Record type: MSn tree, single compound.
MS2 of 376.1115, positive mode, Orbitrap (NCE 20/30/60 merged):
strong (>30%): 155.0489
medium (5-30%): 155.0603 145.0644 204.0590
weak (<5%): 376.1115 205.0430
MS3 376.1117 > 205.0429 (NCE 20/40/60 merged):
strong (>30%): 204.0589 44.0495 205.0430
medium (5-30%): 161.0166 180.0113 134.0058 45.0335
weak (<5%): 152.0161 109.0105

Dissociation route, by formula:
C21H18N3O2S+ -(C11H9NO)-> C10H9N2OS+
Adduct: [M+H]+
Formula: C21H17N3O2S
Smiles: O=C(NCCNC(=O)c1cccc2ccccc12)c1nc2ccccc2s1
